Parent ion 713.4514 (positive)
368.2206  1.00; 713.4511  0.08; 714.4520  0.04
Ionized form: [2M+Na]+. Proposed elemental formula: C21H31NO3. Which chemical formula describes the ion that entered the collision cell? C42H62N2NaO6+. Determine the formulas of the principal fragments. 368.2206 C21H31NNaO3+. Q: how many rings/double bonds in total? 7. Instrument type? Bruker timsTOF Pro 2. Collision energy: 20/40/60 eV combined. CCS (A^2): 275.5.
